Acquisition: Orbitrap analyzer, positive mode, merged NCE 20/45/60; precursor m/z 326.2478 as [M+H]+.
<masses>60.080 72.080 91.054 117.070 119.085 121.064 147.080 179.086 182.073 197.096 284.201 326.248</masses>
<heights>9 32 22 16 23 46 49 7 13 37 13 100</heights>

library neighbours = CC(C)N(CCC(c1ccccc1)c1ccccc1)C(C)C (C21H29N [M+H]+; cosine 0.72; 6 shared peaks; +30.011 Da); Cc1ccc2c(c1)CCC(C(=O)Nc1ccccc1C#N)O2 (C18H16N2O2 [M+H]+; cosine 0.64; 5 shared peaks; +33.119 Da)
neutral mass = 325.2406
formula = C22H31NO
fragments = 197.096 C14H13O+, 147.080 C10H11O+, 121.064 C8H9O+
rdbe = 8
class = Benzene and substituted derivatives / Diphenylmethanes
smiles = c1c(C)ccc(O)c1C(CCN(C(C)C)C(C)C)c1ccccc1
name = tolterodine
